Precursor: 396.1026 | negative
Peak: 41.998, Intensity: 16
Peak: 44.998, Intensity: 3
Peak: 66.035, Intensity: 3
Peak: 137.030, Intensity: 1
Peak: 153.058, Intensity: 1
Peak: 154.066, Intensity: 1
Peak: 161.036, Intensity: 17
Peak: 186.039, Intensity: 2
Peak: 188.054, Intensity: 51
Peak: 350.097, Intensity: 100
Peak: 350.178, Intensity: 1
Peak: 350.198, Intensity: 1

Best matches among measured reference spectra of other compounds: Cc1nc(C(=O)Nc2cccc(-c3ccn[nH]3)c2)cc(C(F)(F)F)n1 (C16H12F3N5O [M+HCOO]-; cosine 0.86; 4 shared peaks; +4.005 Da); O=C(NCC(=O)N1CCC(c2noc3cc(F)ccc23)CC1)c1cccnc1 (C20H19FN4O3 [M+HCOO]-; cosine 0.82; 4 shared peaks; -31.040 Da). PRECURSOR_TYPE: [M+HCOO]-. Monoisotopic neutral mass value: 351.1041. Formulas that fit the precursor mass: C19H17N3O2S (+0.7 ppm), C16H21ClF3NS (+2.5 ppm), C24H14FNO (-4.4 ppm); 46 CHNOPSFCl formulas within 5 ppm. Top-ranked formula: C19H17N3O2S. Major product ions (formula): 350.097 C19H16N3O2S-; 188.054 C11H10NS-; 161.036 C8H5N2O2-. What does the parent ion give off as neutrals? CH2O2 (formic acid from the adduct) to 350.097. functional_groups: amide; benzene ring; thiophene. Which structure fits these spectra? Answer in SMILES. s1c2c(c(C(=O)Nc3cccc(C(N)=O)c3)c1-n1cccc1)CCC2. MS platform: Orbitrap ID-X. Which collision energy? NCE 15/20/60 merged.
